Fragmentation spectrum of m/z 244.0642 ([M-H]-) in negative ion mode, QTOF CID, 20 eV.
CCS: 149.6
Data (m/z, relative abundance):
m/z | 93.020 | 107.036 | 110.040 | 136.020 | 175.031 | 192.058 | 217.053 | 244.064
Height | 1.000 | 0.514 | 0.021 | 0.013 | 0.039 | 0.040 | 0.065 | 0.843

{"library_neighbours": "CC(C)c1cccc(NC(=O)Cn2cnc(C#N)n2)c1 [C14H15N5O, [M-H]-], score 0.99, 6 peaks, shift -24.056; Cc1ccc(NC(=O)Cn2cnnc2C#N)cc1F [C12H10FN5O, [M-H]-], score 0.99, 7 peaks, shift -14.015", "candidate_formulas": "C11H8FN5O (+0.8 ppm), C8H9F2N5O2 (-3.9 ppm), C10H13ClFN3O (-6.7 ppm), C12H17Cl2N (-9.5 ppm); 20 CHNOPSFCl formulas within 10 ppm", "formula": "C11H8FN5O", "groups": "amide; nitrile; benzene ring; aryl fluoride", "smiles": "N#Cc1nncn1CC(=O)Nc1ccc(F)cc1"}
